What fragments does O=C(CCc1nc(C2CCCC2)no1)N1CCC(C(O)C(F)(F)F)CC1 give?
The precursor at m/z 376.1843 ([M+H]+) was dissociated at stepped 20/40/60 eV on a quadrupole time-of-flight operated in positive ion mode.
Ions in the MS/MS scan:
major, 30-100%: m/z 266.101, 376.186 [C17H25F3N3O3+]
moderate, 5-30%: m/z 100.040, 109.045, 125.035, 129.052 [C7H7F2+], 149.058 [C7H8F3+], 165.066 [C8H9N2O2+], 182.079 [C7H11F3NO+], 184.095 [C7H13F3NO+], 193.098 [C10H13N2O2+], 210.074 [C8H11F3NO2+], 238.106 [C10H15F3NO2+]
minor, 0-5%: m/z 83.061 [C4H7N2+], 111.092 [C6H11N2+], 127.036 [C4H6F3O+], 137.071 [C7H9N2O+], 150.053 [C6H7F3N+], 172.057 [C8H8F2NO+], 210.111 [C9H15F3NO+]
